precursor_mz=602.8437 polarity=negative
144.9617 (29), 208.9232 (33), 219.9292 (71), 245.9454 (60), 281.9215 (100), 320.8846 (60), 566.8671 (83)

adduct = [M+Cl]-
formula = C16H16Cl4N2O4S4
fragments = 566.8671 C16H15Cl4N2O4S4-; 281.9215 C8H6Cl2NO2S2-; 245.9454 C8H5ClNO2S2-
neutral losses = ClH (hydrogen chloride) to 566.8671
class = Benzene and substituted derivatives / Benzenesulfonamides
groups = sulfonamide, benzene ring, aryl chloride
smiles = O=S(=O)(NCCSSCCNS(=O)(=O)c1cc(Cl)ccc1Cl)c1cc(Cl)ccc1Cl
name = KC7f2
instrument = Orbitrap ID-X, MSn scans merged into one pseudo-MS2
collision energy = merged NCE 15/20/40/60
